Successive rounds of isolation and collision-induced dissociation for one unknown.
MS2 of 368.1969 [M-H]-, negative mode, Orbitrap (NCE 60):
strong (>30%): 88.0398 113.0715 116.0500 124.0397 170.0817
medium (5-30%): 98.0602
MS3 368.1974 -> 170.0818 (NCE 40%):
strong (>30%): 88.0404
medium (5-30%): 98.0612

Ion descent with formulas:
C21H26N3O3- -(C13H14N2)-> C8H12NO3-
Q: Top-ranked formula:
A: C21H27N3O3
Q: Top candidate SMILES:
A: CC(NC(=O)C1CCC1)C(=O)N1CCOCC1Cc1c[nH]c2ccccc12
